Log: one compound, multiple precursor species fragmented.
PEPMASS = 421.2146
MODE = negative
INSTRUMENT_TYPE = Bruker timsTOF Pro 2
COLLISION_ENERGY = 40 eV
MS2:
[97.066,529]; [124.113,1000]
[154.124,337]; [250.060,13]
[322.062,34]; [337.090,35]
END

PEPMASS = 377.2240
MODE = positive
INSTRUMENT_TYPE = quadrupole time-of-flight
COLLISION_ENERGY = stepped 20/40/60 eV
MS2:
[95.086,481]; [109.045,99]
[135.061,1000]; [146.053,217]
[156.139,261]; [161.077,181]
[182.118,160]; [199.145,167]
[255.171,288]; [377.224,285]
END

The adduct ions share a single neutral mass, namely 376.2164 from 421.2146 as [M+HCOO]-, 376.2167 from 377.2240 as [M+H]+.
- Identify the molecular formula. C21H29FN2O3
- Key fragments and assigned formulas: from the [M+HCOO]- precursor, 154.124 C9H16NO-, 124.113 C8H14N-, 97.066 C6H9O-
- Elucidated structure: O=C(NC1CCOC(c2ccc(F)cc2)C1)N1CCOCC2(CCCC2)C1
